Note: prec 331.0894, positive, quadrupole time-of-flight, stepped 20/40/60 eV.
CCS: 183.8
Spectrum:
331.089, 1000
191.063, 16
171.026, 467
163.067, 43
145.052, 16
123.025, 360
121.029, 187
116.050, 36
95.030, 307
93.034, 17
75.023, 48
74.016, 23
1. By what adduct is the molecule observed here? [M+H]+
2. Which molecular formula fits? C17H12F2N2O3
3. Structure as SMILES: O=C(Nc1ccc(-c2cnco2)cc1)c1ccccc1OC(F)F
